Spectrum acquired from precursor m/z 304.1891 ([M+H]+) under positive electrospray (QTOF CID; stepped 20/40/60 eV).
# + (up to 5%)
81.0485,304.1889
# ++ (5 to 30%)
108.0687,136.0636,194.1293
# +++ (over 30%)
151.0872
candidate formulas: C12H26N5O2P (-1.9 ppm), C14H21N7O (+3.5 ppm), C11H25N7OS (-7.6 ppm), C13H25N3O5 (+7.9 ppm); 15 CHNOPSFCl formulas within 10 ppm
formula: C14H21N7O
smiles: CC(C)c1cc(C(=O)NC(C)c2nnnn2C2CC2)nn1C
